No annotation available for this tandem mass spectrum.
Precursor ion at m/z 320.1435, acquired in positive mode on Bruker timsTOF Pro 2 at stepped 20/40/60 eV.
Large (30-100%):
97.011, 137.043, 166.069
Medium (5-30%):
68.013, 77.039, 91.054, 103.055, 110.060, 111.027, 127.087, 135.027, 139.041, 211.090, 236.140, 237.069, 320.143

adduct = [M+H]+
formula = C16H21N3O2S
name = N-[3-(propan-2-yl)-1,2-oxazol-5-yl]-2-[2-(thiophen-2-yl)pyrrolidin-1-yl]acetamide
smiles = o1nc(C(C)C)cc1NC(=O)CN1CCCC1c1cccs1
